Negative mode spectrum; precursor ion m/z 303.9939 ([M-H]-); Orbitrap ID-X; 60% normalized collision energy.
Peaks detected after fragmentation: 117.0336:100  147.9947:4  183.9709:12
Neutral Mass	305.0010
Candidate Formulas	C7H8F4N3O2PS (+0.3 ppm), C15H9Cl2NO2 (+0.5 ppm), C8H9Cl2N7S (-1.8 ppm), C9H7NO11 (-2.4 ppm), C11H10ClFNO4P (-2.7 ppm); 28 CHNOPSFCl formulas within 5 ppm
Formula	C15H9Cl2NO2
Groups	aniline nitrogen, benzene ring, aryl chloride
Smiles	O=c1cc(Nc2cc(Cl)cc(Cl)c2)c2ccccc2o1
